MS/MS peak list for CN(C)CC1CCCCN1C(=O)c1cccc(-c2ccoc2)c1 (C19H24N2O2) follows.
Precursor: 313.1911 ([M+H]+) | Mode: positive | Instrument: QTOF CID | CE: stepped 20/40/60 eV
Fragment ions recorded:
ProductMz	Abundance
268.134	100
115.055	25
171.045	24
143.050	9
313.192	6
157.066	5
